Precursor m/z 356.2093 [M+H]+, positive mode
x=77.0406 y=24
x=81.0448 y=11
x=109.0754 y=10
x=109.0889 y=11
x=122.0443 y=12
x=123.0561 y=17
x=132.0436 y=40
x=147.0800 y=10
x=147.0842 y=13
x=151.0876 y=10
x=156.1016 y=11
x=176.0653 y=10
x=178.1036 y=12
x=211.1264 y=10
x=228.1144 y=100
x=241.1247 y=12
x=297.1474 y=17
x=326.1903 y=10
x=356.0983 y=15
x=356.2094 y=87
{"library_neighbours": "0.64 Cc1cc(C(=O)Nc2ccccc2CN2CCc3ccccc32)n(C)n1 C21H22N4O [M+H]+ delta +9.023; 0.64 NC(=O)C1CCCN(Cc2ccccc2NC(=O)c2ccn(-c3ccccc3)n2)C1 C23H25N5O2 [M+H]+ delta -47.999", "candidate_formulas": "C18H30ClN3O2 (-1.8 ppm), C10H27FN9O2P (+3.1 ppm), C19H25N5O2 (+3.4 ppm), C18H29NO6 (+7.1 ppm), C24H25N3 (-8.0 ppm); 31 CHNOPSFCl formulas within 10 ppm", "formula": "C19H25N5O2", "precursor_ion": "C19H26N5O2+", "smiles": "CCn1ccc(C(=O)Nc2ccccc2CN2CCCC(C(N)=O)C2)n1", "instrument": "Bruker timsTOF Pro 2", "collision_energy": "20/40/60 eV combined", "ccs": "187.7"}
